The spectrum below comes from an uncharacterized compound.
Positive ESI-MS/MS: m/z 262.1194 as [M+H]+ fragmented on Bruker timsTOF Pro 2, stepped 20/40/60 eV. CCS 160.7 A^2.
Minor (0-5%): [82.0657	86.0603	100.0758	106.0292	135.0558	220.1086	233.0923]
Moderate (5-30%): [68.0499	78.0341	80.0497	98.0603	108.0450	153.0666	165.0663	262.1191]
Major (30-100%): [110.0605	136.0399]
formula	C13H15N3O3
smiles	COc1ncccc1C(=O)NCc1c(C)noc1C
